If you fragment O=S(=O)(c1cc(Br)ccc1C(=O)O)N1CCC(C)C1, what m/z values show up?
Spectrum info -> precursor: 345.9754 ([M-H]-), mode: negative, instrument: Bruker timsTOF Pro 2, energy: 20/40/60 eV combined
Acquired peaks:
STRONG (> 30 %):
218.9121 [C6H4BrO2S-]
MEDIUM (5–30 %):
78.9189 [Br-] / 154.9497 [C6H4Br-] / 301.9854 [C11H13BrNO2S-]
Collision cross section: 163.8
